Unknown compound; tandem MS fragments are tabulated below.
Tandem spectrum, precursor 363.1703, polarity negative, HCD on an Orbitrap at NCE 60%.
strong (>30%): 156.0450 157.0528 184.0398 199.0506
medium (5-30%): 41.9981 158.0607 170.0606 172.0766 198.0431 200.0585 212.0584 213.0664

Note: [M-H]- assumed; M = 363.1703 + 1.0073 = 364.1776 Da.
Filtering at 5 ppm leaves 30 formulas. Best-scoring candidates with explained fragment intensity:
C16H25N6O2P -0.2 ppm, 100%
C15H21FN8O2 +1.2 ppm, 100%
C22H24N2O3 -3.1 ppm, 100%
Result: C22H24N2O3 (-3.1 ppm, RDBE 12). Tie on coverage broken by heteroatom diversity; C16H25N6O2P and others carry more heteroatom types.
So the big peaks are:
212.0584 C12H8N2O2-, loss of C10H15O
200.0585 C11H8N2O2-, loss of C11H15O
199.0506 C11H7N2O2-, loss of C11H16O
184.0398 C11H6NO2-, loss of C11H17NO
170.0606 C11H8NO-, loss of C11H15NO2
157.0528 C10H7NO-, loss of C12H16NO2
156.0450 C10H6NO-, loss of C12H17NO2
These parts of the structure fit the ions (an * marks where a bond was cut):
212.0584 *CNC(=O)C=Cc1c[nH]c2c(O*)cccc12
200.0585 *NC(=O)C=Cc1c[nH]c2c(O*)cccc12
199.0506 *NC(=O)C=Cc1c[nH]c2c(O*)cccc12
184.0398 *Oc1cccc2c(C=CC(*)=O)c[nH]c12
Compound: C(C)Oc1ccccc1CCNC(=O)C=Cc1c[nH]c2c(OC)cccc12; Formula: C22H24N2O3
